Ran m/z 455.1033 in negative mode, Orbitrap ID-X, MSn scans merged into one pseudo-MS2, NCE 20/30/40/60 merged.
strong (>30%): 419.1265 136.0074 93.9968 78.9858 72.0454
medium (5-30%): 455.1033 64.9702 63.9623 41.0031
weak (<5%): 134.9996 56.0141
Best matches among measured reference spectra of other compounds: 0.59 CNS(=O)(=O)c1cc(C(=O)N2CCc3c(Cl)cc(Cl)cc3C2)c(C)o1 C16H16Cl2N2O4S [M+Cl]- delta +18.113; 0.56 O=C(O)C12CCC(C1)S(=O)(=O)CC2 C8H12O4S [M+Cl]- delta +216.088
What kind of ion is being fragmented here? [M+Cl]-
Formula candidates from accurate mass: C22H25ClO6 (-0.2 ppm), C15H25ClN6O4S (-1.8 ppm), C18H23F3N2O4S (+2.0 ppm), C11H18ClF5N10 (+3.4 ppm); 100 CHNOPSFCl formulas within 5 ppm
Molecular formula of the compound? C18H23F3N2O4S
Major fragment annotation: 419.1265 C18H22F3N2O4S-; 136.0074 C3H6NO3S-; 93.9968 CH4NO2S-; 78.9858 CH3O2S-; 72.0454 C3H6NO-
Which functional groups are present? amide; sulfone; benzene ring; piperidine; trifluoromethyl
Suggested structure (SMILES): CNC(=O)CS(=O)(=O)C1CCN(C(=O)CCc2ccc(C(F)(F)F)cc2)CC1
